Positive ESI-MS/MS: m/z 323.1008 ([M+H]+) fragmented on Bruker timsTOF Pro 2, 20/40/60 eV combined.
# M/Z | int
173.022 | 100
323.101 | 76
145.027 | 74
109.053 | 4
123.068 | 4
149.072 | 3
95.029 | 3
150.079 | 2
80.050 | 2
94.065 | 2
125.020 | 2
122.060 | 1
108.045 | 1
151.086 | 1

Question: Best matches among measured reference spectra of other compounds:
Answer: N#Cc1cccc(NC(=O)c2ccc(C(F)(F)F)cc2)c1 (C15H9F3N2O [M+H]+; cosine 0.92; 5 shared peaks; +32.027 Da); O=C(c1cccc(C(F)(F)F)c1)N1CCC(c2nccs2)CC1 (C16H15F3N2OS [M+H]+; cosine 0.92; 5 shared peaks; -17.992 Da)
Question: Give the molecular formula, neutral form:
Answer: C16H13F3N2O2
Question: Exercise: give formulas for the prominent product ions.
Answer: 173.022 C8H4F3O+; 145.027 C7H4F3+; 109.053 C6H7NO+
Question: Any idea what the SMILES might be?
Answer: Cc1cnc2c(c1)N(C(=O)c1ccccc1C(F)(F)F)CCO2
